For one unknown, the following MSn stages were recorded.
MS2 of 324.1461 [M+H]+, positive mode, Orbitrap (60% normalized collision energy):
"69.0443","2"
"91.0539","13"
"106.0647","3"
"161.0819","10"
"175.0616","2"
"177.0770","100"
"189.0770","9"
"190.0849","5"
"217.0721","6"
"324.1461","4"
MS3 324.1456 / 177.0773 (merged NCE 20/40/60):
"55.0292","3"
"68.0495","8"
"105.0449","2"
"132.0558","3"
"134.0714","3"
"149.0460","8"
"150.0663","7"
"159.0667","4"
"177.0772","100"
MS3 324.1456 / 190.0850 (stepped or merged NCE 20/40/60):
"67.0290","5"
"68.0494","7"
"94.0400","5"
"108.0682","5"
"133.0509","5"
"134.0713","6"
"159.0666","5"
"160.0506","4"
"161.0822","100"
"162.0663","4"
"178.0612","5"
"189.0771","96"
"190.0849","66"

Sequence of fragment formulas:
C17H18N5O2+, minus C9H9NO gives C8H9N4O+
C17H18N5O2+, minus C8H8NO gives C9H10N4O+
- What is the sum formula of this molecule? C17H17N5O2
- Tentative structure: O=C(Cn1cnc2nc3n(c2c1=O)CCC3)NCc1ccccc1
